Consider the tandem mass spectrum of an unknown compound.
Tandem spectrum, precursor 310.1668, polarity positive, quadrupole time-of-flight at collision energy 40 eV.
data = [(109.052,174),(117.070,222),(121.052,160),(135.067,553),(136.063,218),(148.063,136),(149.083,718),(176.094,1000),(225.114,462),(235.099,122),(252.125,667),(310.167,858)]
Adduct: [M+H]+
Formula: C17H19N5O
Smiles: c1(C)ccccc1C1CN(c2ncnc3[nH]ncc23)C(C)CO1
